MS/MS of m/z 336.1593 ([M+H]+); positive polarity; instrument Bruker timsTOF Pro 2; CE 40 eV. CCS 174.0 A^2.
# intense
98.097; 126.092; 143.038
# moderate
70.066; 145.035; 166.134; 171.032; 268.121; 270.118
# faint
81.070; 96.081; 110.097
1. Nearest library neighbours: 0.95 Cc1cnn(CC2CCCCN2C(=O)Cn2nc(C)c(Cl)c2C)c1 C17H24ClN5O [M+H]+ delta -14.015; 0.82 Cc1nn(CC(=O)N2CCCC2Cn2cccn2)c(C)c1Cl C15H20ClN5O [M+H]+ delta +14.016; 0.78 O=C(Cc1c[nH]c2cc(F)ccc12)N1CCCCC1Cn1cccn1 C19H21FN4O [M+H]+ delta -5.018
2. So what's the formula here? C16H22ClN5O
3. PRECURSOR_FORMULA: C16H23ClN5O+
4. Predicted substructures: amide, piperidine, pyrazole, aryl chloride
5. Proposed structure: Cc1nn(CC(=O)N2CCCCC2Cn2cccn2)c(C)c1Cl
